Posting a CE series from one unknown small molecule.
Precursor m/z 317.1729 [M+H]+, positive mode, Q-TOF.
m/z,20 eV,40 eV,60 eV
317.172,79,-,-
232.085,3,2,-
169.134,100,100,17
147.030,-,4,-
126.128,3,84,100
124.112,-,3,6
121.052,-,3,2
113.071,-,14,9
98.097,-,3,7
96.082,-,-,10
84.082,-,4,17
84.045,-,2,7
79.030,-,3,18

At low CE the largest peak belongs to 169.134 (C9H17N2O+); by high CE, 126.128 (C8H16N+) is largest.
MS2 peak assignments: 169.134 C9H17N2O+; 126.128 C8H16N+; 113.071 C5H9N2O+; 96.082 C6H10N+; 84.082 C5H10N+; 79.030 C4H3N2+. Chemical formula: C15H20N6O2. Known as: N-[1-(piperidin-1-yl)propan-2-yl]-3-(pyrazin-2-yl)-1,2,4-oxadiazole-5-carboxamide. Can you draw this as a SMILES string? CC(CN1CCCCC1)NC(=O)c1nc(-c2cnccn2)no1.
